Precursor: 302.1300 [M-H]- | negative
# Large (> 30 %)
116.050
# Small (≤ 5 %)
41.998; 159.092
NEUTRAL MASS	303.1372
CANDIDATE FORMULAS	C19H17N3O (+0.4 ppm), C11H18F5N3O (+0.9 ppm), C10H23ClFN3O4 (+3.8 ppm), C9H23FN3O5P (+4.4 ppm); 14 CHNOPSFCl formulas within 5 ppm
FORMULA	C19H17N3O
SMILES	O=C(NN=C1CCCc2ccccc21)c1c[nH]c2ccccc12
INSTRUMENT	Orbitrap ID-X
COLLISION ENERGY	60% (normalized)
